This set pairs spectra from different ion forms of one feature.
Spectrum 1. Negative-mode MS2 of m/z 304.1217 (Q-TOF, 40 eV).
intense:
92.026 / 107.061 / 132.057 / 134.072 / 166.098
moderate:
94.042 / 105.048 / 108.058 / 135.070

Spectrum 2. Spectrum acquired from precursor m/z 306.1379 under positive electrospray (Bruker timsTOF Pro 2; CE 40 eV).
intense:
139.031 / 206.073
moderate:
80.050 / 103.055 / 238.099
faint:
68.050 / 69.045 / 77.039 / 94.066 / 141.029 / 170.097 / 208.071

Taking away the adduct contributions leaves 305.1290 from 304.1217 as [M-H]-; 305.1306 from 306.1379 as [M+H]+.
Formula	C16H20ClN3O
Fragments	from the [M+H]+ precursor, 238.099 C13H17ClNO+, 206.073 C12H13ClN+, 139.031 C8H8Cl+, 103.055 C8H7+, 80.050 C5H6N+
Smiles	COC1CC(c2ncc[nH]2)N(CCc2cccc(Cl)c2)C1
Name	2-[(2S,4R)-1-[2-(3-chlorophenyl)ethyl]-4-methoxypyrrolidin-2-yl]-1H-imidazole
